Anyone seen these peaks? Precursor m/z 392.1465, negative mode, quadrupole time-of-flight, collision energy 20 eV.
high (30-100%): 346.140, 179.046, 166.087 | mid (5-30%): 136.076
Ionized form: [M+HCOO]-. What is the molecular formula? C17H21N3O5. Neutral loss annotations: CH2O2 (formic acid from the adduct) to 346.140. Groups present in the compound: amide; urea; morpholine; furan. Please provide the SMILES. Cc1ccc(C2COCCN2C(=O)NCCNC(=O)c2ccco2)o1.
